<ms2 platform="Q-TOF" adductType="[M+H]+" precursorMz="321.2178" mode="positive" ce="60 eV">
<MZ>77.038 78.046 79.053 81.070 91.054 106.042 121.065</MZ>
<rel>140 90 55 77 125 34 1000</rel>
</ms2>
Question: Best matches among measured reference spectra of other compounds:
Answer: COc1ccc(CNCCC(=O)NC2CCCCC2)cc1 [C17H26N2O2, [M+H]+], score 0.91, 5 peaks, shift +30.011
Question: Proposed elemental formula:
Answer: C18H28N2O3
Question: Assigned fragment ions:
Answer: 121.065 C8H9O+, 106.042 C7H6O+, 91.054 C7H7+, 81.070 C6H9+, 79.053 C6H7+, 78.046 C6H6+, 77.038 C6H5+
Question: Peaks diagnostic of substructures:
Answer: 121.065 = methoxybenzyl; 91.054 = benzyl/tropylium; 77.038 = phenyl
Question: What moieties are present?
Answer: alcohol; methoxy; urea; benzene ring
Question: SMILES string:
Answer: COc1ccc(CCC(C)NC(=O)NC2CCC(O)CC2)cc1
